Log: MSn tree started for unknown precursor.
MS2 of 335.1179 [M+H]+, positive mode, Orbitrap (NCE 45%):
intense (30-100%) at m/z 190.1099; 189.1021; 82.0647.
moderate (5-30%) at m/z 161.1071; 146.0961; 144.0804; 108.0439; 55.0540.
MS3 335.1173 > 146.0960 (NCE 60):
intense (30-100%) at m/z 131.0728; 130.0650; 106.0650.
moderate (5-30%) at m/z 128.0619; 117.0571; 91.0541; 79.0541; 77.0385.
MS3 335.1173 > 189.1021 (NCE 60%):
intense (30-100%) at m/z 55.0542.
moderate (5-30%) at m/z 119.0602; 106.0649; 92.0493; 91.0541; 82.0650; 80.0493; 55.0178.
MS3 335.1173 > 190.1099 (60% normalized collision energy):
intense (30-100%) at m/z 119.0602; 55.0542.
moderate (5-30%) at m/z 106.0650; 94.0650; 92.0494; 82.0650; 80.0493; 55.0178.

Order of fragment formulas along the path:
C15H19N4O3S+ -(C5H7N3O3S)-> C10H12N+
C15H19N4O3S+ -(C4H6N2O2S)-> C11H13N2O+
C15H19N4O3S+ -(C4H5N2O2S)-> C11H14N2O+
Formula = C15H18N4O3S
Smiles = N(c1ccc(N2CCCCC2=O)cc1)S(=O)(=O)c1cnn(C)c1
